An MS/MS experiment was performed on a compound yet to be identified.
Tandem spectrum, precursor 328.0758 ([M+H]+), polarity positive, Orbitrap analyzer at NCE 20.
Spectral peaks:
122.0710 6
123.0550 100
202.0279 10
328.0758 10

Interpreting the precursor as [M+H]+ gives M = 328.0758 - 1.0073, i.e. 327.0685 Da.
Exam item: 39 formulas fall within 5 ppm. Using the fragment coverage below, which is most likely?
C13H14FN3O4S -1.2 ppm, 100%
C14H7F2N7O +1.6 ppm, 100%
C11H8F3N7O2 -1.9 ppm, 100%
C10H12F3N3O6 +2.2 ppm, 100%
Fragment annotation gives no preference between C13H14FN3O4S and C14H7F2N7O; C13H14FN3O4S is the formula (-1.2 ppm, RDBE 8).
Here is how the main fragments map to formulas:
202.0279 C6H8N3O3S+, loss of C7H7FO
123.0550 C6H7N2O+, loss of C7H8FNO3S
122.0710 C6H8N3+, loss of C7H7FO4S
Structural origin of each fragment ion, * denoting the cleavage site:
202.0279 *S(=O)(=O)NCCn1ncccc1=O
123.0550 *CCn1ncccc1=O
Best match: COc1ccc(F)cc1S(=O)(=O)NCCn1ncccc1=O [C13H14FN3O4S]
